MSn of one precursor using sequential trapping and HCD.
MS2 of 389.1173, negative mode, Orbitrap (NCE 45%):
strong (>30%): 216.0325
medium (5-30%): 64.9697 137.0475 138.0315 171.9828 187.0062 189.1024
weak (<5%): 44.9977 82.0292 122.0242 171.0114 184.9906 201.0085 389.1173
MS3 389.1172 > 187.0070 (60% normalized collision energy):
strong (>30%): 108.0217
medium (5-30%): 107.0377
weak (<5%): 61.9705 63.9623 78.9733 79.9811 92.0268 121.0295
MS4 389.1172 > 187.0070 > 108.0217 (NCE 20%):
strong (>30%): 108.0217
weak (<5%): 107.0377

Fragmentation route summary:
C19H21N2O5S- -(C12H14N2O)-> C7H7O4S-
Q: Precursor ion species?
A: [M-H]-
Q: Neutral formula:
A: C19H22N2O5S
Q: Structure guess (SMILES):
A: C1C(CNS(=O)(=O)c2cc(OC)ccc2OC)CC(=O)N1c1ccccc1
